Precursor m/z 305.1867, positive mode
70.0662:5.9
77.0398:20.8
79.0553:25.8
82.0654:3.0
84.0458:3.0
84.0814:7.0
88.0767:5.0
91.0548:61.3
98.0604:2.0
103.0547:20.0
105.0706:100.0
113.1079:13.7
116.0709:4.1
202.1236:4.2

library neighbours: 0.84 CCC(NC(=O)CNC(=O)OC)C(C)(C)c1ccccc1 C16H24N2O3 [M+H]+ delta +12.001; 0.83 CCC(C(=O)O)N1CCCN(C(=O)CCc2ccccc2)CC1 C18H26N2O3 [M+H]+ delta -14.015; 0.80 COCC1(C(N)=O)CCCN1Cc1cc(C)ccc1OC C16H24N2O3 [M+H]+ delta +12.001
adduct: [M+H]+
formula: C17H24N2O3
diagnostic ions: 91.0548 = benzyl/tropylium, 77.0398 = phenyl
smiles: O=C(O)CCN1CCCN(C(=O)CCc2ccccc2)CC1
instrument: Bruker timsTOF Pro 2
collision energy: 60 eV
ccs: 168.1
